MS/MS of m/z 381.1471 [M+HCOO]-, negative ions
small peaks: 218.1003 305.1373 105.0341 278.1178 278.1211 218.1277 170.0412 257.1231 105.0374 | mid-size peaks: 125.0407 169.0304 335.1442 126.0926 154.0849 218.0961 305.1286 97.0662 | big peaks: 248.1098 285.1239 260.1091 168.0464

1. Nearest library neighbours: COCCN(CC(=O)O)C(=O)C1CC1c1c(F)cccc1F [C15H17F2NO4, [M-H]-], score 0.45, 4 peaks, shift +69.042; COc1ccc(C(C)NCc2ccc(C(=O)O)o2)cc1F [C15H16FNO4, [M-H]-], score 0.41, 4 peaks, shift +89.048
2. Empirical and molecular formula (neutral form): C17H21FN2O4
3. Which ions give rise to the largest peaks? 335.1442 C17H20FN2O4-; 305.1286 C16H18FN2O3-; 285.1239 C16H17N2O3-; 260.1091 C15H15FNO2-; 248.1098 C14H15FNO2-; 168.0464 C8H7FNO2-; 126.0926 C7H12NO-; 125.0407 C7H6FO-
4. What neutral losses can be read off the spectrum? CH2O2 (formic acid from the adduct) to 335.1442
5. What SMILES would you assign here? CNC(=O)C12CCOCC1CN(C(=O)c1ccc(CO)c(F)c1)C2
6. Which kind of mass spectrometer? Bruker timsTOF Pro 2
7. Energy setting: 40 eV
8. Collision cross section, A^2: 182.6
